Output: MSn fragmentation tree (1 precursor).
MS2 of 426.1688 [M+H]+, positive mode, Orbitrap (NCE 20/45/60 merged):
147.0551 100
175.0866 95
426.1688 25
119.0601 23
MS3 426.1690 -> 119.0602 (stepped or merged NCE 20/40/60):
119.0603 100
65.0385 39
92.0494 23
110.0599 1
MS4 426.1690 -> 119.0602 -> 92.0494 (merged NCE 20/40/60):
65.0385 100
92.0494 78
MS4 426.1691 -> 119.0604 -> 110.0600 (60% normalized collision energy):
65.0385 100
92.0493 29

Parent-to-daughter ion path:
C22H25ClN5O2+ -(C15H18ClN3O2)-> C7H7N2+ -(CHN)-> C6H6N+
formula: C22H24ClN5O2
smiles: O=c1[nH]c2ccccc2n1CCCN1CCC(n2c(=O)[nH]c3cc(Cl)ccc32)CC1
name: domperidone
